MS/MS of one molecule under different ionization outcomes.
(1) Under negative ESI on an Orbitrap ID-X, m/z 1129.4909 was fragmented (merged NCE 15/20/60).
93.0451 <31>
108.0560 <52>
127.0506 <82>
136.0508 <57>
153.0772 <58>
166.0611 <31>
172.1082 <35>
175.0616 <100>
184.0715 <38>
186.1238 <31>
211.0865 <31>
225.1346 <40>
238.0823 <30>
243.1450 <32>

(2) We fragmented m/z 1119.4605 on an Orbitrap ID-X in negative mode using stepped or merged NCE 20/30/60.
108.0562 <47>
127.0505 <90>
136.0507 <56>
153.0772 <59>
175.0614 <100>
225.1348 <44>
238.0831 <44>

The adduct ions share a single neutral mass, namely 1084.4927 from 1129.4909 as [M+HCOO]-, 1084.4911 from 1119.4605 as [M+Cl]-.
FORMULA: C51H68N14O11S
FRAGMENTS: from the [M+Cl]- precursor, 238.0831 C10H12N3O4-
CLASS: Carboxylic acids and derivatives
NP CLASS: Amino acids and Peptides; Oligopeptides
NAME: litorin
SMILES: CSCCC(NC(=O)C(Cc1ccccc1)NC(=O)C(Cc1cnc[nH]1)NC(=O)CNC(=O)C(NC(=O)C(C)NC(=O)C(Cc1c[nH]c2ccccc12)NC(=O)C(CCC(N)=O)NC(=O)C1CCC(=O)N1)C(C)C)C(N)=O
REPORTED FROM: Litoria aurea
